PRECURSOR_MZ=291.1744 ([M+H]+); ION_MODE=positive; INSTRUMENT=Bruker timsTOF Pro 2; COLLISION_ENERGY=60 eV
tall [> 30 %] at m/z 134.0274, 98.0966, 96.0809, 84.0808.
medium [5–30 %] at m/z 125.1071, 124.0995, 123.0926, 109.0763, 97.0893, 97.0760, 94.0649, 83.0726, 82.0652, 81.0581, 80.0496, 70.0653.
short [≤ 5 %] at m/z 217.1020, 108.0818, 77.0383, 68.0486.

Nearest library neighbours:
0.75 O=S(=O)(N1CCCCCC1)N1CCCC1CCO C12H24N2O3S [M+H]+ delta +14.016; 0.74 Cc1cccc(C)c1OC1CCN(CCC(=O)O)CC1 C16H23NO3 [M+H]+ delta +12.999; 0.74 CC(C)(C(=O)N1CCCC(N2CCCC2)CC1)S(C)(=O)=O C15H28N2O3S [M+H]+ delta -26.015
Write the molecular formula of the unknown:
C13H26N2O3S
Top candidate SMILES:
CC(C)(O)CCN1CCCC(N2CCCS2(=O)=O)C1
